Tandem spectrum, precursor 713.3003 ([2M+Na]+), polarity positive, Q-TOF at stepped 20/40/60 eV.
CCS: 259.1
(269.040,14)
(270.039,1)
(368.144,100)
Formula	C15H27N3O2S2
